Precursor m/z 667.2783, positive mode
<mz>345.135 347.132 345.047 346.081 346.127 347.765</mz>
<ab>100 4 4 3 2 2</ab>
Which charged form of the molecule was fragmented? [2M+Na]+
Give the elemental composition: C17H23ClN2O2
Which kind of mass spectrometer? Bruker timsTOF Pro 2
Collision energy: 20 eV
Collision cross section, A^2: 250.0
